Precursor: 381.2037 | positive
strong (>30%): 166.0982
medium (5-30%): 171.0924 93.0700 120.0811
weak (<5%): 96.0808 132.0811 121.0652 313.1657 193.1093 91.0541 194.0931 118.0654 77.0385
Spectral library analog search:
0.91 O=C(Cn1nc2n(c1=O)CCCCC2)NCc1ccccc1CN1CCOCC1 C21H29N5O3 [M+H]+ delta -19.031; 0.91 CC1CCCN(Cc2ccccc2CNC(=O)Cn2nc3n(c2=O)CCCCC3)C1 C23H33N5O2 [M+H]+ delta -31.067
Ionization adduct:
[M+H]+
What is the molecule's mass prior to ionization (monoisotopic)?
380.1961
Which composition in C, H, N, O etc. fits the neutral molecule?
C20H24N6O2
Give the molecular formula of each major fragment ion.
171.0924 C11H11N2+, 166.0982 C8H12N3O+, 93.0700 C7H9+
SMILES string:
O=C(Cn1nc2n(c1=O)CCCCC2)NCc1ccccc1Cn1cccn1
Instrument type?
Bruker timsTOF Pro 2
Energy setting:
40 eV
Collision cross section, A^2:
187.1
